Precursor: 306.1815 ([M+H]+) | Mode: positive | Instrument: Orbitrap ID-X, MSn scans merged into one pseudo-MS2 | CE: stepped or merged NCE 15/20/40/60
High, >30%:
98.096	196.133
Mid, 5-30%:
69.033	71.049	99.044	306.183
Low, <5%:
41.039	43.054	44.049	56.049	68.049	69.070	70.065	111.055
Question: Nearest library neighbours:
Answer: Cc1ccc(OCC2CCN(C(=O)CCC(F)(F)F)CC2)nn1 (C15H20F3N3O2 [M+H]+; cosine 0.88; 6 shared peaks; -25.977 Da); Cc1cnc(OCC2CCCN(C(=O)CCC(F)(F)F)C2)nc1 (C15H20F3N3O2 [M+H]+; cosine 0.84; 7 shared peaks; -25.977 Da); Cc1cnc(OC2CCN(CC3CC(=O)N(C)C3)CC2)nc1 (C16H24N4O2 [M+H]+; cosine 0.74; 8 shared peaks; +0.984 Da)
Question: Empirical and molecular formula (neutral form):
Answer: C16H23N3O3
Question: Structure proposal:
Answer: Cc1ccc(OCC2CCN(C(=O)C3CCOC3)CC2)nn1
